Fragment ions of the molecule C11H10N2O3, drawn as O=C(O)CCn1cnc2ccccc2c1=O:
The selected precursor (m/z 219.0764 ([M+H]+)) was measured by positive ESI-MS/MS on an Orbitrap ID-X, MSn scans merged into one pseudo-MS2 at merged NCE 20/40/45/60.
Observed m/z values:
- x=65.0385 y=22
- x=92.0494 y=24
- x=104.0493 y=7
- x=120.0443 y=8
- x=130.0286 y=11 <C8H4NO+>
- x=147.0551 y=100 <C8H7N2O+>
- x=219.0765 y=59 <C11H11N2O3+>
